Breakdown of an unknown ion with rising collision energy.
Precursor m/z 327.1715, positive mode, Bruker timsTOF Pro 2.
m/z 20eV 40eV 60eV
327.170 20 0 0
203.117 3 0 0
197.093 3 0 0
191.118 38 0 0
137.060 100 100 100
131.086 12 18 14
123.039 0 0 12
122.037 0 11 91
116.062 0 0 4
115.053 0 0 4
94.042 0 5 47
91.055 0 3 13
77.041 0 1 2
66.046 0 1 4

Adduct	[M+H]+
Formula	C19H22N2O3
Smiles	COc1cc(CNC(=O)NC2(C)Cc3ccccc3C2)ccc1O
